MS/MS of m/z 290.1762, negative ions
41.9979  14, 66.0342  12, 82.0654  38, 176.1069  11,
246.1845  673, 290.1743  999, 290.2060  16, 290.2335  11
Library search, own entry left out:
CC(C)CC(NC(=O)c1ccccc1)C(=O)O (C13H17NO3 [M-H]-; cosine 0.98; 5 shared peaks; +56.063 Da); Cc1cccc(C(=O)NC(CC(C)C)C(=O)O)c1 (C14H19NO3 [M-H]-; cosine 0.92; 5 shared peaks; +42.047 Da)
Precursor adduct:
[M-H]-
Empirical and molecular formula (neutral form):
C17H25NO3
SMILES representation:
CC(C)CC(NC(=O)c1ccc(C(C)(C)C)cc1)C(=O)O
Which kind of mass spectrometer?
Orbitrap ID-X
CE:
merged NCE 20/30/60
